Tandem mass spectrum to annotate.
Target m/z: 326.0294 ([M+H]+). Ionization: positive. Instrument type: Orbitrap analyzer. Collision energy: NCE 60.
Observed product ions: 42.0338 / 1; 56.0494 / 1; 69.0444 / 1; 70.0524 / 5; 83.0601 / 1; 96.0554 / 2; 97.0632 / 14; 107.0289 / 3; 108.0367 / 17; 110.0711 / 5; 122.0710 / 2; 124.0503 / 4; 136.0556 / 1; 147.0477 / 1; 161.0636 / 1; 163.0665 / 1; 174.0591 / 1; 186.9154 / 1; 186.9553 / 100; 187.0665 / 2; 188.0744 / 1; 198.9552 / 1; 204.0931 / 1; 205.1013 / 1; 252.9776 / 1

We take [M+H]+, so the intact neutral weighs 326.0294 - 1.0073 = 325.0221 Da.
The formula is C13H13BrFN3O (-1.5 ppm, RDBE 8).
Interpretation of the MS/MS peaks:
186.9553 C7H5BrF+, loss of C6H9N3O
124.0503 C5H6N3O+, loss of C8H8BrF
110.0711 C5H8N3+, loss of C8H6BrFO
108.0367 C7H5F+, loss of C6H9BrN3O
107.0289 C7H4F+, loss of C6H10BrN3O
97.0632 C4H7N3+, loss of C9H7BrFO
Product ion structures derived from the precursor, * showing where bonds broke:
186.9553 *Cc1cc(F)ccc1Br
110.0711 *CN(*)c1cnn(C)c1
108.0367 *Cc1cc(F)ccc1*
107.0289 *Cc1cc(F)ccc1*
Candidate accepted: CC(=O)N(Cc1cc(F)ccc1Br)c1cnn(C)c1, C13H13BrFN3O.
